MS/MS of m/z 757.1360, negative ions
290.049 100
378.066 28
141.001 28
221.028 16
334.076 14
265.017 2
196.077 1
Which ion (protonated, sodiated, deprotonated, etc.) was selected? [2M-H]-. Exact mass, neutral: 379.0726. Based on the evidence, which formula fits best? C17H17NO7S. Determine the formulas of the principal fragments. 378.066 C17H16NO7S-, 334.076 C16H16NO5S-, 290.049 C14H12NO4S-, 221.028 C11H9O3S-, 141.001 C6H5O2S-. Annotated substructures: carboxylic acid, amide, sulfone, benzene ring, morpholine, furan. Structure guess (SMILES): O=C(O)C1CN(C(=O)c2occc2CS(=O)(=O)c2ccccc2)CCO1. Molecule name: 4-{3-[(benzenesulfonyl)methyl]furan-2-carbonyl}morpholine-2-carboxylic acid. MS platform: Bruker timsTOF Pro 2. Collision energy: 60 eV. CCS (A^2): 251.5.
